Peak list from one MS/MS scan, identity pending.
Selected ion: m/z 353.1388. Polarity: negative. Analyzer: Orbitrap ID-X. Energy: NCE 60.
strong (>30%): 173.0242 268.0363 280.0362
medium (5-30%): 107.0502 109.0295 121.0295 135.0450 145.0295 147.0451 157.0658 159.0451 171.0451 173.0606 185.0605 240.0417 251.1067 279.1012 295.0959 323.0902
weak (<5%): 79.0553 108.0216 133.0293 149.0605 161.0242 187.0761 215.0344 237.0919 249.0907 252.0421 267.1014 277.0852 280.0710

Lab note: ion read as [M-H]-, so M = 353.1388 + 1.0073 = 354.1461 Da.
There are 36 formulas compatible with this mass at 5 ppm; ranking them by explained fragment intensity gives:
C21H22O5 -1.8 ppm, 95%
C11H24Cl2N8O +3.0 ppm, 94%
C16H23ClN4O3 +0.6 ppm, 93%
Tied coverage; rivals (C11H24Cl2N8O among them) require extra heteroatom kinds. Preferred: C21H22O5, -1.8 ppm, RDBE 11.
Taking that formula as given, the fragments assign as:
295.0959 C18H15O4-, loss of C3H6O
268.0363 C15H8O5-, loss of C6H13
240.0417 C14H8O4-, loss of C7H13O
173.0242 C10H5O3-, loss of C11H16O2
145.0295 C9H5O2-, loss of C12H16O3
Ontology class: 2-arylbenzofuran flavonoids
Family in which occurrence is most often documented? Fabaceae
Name: Gancaonin I; Formula: C21H22O5; SMILES: COc1cc2oc(-c3ccc(O)cc3O)cc2c(OC)c1CC=C(C)C
